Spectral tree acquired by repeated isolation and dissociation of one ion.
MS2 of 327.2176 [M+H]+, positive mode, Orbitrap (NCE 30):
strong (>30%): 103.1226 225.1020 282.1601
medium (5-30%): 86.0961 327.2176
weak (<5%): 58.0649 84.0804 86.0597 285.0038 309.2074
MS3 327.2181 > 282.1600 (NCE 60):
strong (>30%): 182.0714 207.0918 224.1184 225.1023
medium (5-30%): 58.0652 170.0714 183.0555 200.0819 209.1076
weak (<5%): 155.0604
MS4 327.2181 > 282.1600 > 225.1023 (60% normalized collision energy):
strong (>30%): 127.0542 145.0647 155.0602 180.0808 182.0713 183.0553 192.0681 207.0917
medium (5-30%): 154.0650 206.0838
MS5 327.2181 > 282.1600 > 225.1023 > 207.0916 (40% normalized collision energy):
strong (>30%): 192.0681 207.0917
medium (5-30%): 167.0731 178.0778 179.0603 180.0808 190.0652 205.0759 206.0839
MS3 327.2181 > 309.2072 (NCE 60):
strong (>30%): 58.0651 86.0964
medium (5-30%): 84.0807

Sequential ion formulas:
C19H27N4O+ -(C2H7N)-> C17H20N3O+ -(C3H7N)-> C14H13N2O+ -(H2O)-> C14H11N2+
C19H27N4O+ -(H2O)-> C19H25N4+
FORMULA	C19H26N4O
SMILES	CN(C)CCCNC(=O)c1ccccc1-c1n[nH]c2c1CCCC2
NAME	N-(3-(dimethylamino)propyl)-2-(4,5,6,7-tetrahydro-2H-indazol-3-yl)benzamide
